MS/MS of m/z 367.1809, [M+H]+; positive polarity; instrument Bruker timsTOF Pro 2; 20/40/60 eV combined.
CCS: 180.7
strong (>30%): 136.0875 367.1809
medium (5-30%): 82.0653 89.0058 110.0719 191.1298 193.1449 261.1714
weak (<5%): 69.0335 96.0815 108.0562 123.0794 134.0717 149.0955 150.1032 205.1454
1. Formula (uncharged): C17H26N4O3S
2. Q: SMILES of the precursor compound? CC(C)(C(=O)N1CCC(c2nncn2C2CC2)CC1)S(=O)(=O)C1CC1
